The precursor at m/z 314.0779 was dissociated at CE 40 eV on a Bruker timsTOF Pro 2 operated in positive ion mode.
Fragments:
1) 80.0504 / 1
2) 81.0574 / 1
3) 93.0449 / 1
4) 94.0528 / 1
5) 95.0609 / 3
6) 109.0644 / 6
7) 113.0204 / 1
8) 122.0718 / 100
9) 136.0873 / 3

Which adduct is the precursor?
[M+H]+
Anyone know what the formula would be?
C13H13F2N3O2S
Report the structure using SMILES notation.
CCN(c1ccc(C)nn1)S(=O)(=O)c1ccc(F)c(F)c1
